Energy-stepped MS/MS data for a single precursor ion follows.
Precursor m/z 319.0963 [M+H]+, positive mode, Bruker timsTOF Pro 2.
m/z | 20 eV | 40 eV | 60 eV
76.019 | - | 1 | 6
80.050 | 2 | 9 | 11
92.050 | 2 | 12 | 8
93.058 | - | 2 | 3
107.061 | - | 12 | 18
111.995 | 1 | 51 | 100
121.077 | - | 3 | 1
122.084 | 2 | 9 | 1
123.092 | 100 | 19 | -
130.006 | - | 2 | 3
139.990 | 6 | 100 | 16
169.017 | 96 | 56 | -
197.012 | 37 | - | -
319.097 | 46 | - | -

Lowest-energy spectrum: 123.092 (C7H11N2+) on top. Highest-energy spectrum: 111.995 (C5H3ClN+) on top.
FRAGMENTS: 197.012 C8H6ClN2O2+; 169.017 C7H6ClN2O+; 139.990 C6H3ClNO+; 123.092 C7H11N2+; 111.995 C5H3ClN+; 107.061 C6H7N2+; 92.050 C6H6N+; 80.050 C5H6N+
FORMULA: C15H15ClN4O2
SMILES: CN(Cc1ccncc1)C(=O)CNC(=O)c1ccc(Cl)cn1
